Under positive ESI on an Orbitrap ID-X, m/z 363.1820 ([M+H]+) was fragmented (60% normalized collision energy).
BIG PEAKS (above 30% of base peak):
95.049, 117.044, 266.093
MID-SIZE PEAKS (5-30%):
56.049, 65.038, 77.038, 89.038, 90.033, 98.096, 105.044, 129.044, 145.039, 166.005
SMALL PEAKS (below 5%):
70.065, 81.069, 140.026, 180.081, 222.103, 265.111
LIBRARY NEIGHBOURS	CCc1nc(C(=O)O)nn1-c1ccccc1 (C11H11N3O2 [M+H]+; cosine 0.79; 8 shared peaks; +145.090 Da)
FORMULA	C21H22N4O2
SMILES	c1cccc(-c2nc(C(=O)N3CC(C)OC(C)C3)nn2-c2ccccc2)c1
